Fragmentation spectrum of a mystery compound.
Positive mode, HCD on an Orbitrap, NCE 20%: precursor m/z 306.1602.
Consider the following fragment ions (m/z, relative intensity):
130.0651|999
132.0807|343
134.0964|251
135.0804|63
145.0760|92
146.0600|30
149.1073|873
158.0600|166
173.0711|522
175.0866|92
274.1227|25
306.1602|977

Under [M+H]+, neutral M equals 306.1602 - 1.0073 = 305.1529 Da.
Filtering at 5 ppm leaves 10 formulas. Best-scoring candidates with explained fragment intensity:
C19H19N3O +0.4 ppm, 100%
C9H17F2N9O +1.7 ppm, 68%
C16H20FN3O2 -3.4 ppm, 99%
C7H22F2N7O2P -3.7 ppm, 99%
Coverage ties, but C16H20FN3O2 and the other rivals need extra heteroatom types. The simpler C19H19N3O is right (+0.4 ppm; RDBE 12).
Explaining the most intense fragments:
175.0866 C10H11N2O+, loss of C9H9N
173.0711 C10H9N2O+, loss of C9H11N
158.0600 C10H8NO+, loss of C9H12N2
149.1073 C9H13N2+, loss of C10H7NO
134.0964 C9H12N+, loss of C10H8N2O
132.0807 C9H10N+, loss of C10H10N2O
130.0651 C9H8N+, loss of C10H12N2O; indolylmethyl (quinolinium)
Structural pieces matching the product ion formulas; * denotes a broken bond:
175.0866 *C(=O)NN=Cc1ccc(C)cc1C
173.0711 *NC(=O)Cc1c[nH]c2ccccc12
158.0600 *C(=O)Cc1c[nH]c2ccccc12
149.1073 *NN=Cc1ccc(C)cc1C
Match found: C19H19N3O / Cc1ccc(C=NNC(=O)Cc2c[nH]c3ccccc23)c(C)c1
